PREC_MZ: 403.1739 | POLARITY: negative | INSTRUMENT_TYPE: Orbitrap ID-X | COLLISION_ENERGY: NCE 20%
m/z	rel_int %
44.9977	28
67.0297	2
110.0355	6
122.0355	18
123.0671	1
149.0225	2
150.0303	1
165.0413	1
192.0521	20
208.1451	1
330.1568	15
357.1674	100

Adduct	[M+HCOO]-
Formula	C17H22N6O3
Smiles	O=C(Cn1ncn2nccc2c1=O)NC1CC(=O)N(C2CCCCC2)C1
